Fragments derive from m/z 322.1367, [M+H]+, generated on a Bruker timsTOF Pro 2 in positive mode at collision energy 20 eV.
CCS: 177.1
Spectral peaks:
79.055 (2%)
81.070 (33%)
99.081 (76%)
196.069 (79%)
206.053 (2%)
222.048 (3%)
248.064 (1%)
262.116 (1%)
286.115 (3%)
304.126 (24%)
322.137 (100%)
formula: C16H17F2N3O2
smiles: c1(-c2cccc(F)c2F)cc(NC(=O)C2CCC(C)(C)O2)[nH]n1
